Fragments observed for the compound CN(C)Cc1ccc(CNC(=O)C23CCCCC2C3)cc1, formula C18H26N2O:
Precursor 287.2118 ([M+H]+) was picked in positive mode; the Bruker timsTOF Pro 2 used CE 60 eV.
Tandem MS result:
95.0856:100 67.0543:42 91.0541:30 93.0700:23 77.0384:8 65.0387:5 79.0545:5 80.0619:4 123.0814:3
